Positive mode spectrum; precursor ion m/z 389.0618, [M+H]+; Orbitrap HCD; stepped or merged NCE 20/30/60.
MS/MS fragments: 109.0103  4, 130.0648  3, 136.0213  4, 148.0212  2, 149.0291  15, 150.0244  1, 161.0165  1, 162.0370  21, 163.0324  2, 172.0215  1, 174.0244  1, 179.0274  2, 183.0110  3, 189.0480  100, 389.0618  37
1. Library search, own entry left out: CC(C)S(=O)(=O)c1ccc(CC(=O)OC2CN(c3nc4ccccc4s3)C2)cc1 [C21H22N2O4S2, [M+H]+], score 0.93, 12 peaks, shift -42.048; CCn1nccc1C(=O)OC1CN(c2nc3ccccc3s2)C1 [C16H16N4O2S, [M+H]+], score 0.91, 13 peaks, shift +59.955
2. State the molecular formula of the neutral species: C18H16N2O4S2
3. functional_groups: ester, sulfone, benzene ring, thiazole
4. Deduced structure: c12ccccc1nc(N1CC(OC(=O)c3cccc(S(C)(=O)=O)c3)C1)s2
